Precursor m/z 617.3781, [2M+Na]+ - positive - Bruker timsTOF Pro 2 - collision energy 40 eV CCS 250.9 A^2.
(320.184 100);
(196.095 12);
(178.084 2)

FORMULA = C16H27NO4
SMILES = CC1CCCC(C(=O)N(CCC(=O)O)CC2CCCO2)C1
NAME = 3-[1-(3-methylcyclohexyl)-N-[(oxolan-2-yl)methyl]formamido]propanoic acid
